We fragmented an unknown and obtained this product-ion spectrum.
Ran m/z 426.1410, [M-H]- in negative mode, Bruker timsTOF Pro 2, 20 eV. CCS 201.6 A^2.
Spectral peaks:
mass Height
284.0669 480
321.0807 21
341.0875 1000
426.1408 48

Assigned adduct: [M-H]-. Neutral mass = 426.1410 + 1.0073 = 427.1483 Da.
Note: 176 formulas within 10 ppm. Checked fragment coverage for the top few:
C15H22ClN9O4 -0.1 ppm, 100%
C19H16F3N9 +0.5 ppm, 100%
C21H22FN5O2S +1.1 ppm, 100%
C21H22FN5O2S and C19H16F3N9 explain the fragments about equally well. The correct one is C21H22FN5O2S (+1.1 ppm, RDBE 13).
Main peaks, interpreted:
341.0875 C17H14FN4OS-, loss of C4H7NO
284.0669 C15H11FN3S-, loss of C6H10N2O2
The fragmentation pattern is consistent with c1ccc(-c2nnc(SCC(=O)NC(=O)NC(C)C)n2-c2ccc(C)cc2)c(F)c1, formula C21H22FN5O2S.
